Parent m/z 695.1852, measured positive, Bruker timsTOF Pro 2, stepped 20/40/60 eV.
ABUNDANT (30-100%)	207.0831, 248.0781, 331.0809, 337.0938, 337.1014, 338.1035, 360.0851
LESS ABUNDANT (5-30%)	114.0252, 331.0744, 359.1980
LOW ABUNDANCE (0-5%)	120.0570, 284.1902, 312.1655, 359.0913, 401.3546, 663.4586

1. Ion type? [2M+Na]+
2. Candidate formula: C16H20N2O2S2
3. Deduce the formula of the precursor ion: C32H40N4NaO4S4+
4. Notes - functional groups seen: sulfone; benzene ring
5. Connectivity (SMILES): Cc1nnsc1CS(=O)(=O)c1ccc(C2CCCCC2)cc1
